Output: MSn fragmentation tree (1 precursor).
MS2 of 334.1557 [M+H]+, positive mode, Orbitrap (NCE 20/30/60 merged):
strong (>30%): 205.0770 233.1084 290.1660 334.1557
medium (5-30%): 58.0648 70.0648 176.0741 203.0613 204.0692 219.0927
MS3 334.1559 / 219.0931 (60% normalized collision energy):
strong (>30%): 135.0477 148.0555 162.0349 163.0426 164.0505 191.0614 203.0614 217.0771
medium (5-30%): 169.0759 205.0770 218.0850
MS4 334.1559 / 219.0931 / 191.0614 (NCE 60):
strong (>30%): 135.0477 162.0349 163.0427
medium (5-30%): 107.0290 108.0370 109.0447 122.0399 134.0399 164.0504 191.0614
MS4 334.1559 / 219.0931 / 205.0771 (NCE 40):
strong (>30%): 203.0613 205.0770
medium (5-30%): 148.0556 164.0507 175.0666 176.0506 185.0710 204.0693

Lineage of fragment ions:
C17H21FN3O3+, minus C5H9NO2 gives C12H12FN2O+, minus C2H4 gives C10H8FN2O+
C17H21FN3O3+, minus C5H9NO2 gives C12H12FN2O+, minus CH2 gives C11H10FN2O+
1. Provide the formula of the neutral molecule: C17H20FN3O3
2. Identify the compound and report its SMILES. CCn1cc(C(=O)O)c(=O)c2cc(F)c(N3CCN(C)CC3)cc21
3. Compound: Pefloxacin
